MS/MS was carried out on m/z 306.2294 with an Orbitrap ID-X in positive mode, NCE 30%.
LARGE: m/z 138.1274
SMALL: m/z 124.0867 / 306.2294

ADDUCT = [M+H]+
CANDIDATE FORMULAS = C16H27N5O (+1.8 ppm), C16H35NS2 (+3.4 ppm), C14H32N3O2P (-3.6 ppm), C15H32ClN3O (-4.2 ppm); 5 CHNOPSFCl formulas within 5 ppm
FORMULA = C16H27N5O
PRECURSOR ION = C16H28N5O+
SMILES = CCn1nc(C)c(CNC(=O)C2NCCC3CCCCC32)n1
